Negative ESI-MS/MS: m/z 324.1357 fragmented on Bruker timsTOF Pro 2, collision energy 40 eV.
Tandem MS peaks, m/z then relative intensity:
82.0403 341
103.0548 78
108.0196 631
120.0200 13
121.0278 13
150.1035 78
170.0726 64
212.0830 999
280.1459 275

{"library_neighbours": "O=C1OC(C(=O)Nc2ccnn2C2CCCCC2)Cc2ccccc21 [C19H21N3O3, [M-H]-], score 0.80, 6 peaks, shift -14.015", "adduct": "[M-H]-", "formula": "C18H19N3O3", "smiles": "n1ccc(NC(=O)C2Cc3ccccc3C(=O)O2)n1C1CCCC1"}
